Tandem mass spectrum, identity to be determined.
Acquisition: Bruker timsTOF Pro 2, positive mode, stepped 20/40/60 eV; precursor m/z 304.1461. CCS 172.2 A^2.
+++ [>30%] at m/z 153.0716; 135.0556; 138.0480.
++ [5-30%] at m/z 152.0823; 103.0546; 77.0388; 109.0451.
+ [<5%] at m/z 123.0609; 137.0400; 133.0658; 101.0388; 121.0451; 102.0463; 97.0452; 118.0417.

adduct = [M+H]+
formula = C16H18FN3O2
smiles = COc1ccc(F)cc1C(C)NC(=O)c1cc2n(n1)CCC2
